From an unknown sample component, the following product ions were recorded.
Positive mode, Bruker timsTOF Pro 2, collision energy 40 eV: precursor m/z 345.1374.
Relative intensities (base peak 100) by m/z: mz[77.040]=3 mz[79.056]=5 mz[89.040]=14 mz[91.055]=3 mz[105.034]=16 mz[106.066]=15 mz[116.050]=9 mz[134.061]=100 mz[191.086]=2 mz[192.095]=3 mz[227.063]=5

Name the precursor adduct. [M+H]+. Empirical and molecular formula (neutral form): C19H21ClN2O2. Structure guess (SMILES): CC1COC(c2ccccc2Cl)CN1C(=O)c1ccc(CN)cc1.
